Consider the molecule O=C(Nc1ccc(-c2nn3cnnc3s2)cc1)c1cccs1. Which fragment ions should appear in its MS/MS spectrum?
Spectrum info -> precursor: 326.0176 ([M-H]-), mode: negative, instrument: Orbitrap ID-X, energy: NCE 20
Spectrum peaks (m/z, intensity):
[326.0163, 100] C14H8N5OS2-
[242.0131, 4] C10H4N5OS-
[227.0273, 27]
[98.9890, 3]
